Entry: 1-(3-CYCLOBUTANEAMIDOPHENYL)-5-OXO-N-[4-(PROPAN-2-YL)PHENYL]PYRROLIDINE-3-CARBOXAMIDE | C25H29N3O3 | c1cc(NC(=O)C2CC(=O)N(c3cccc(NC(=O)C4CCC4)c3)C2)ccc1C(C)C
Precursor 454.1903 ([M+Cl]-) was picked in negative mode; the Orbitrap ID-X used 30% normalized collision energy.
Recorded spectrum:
msms = [(216.1029, 1.00), (201.1032, 0.88), (216.0665, 0.43)]
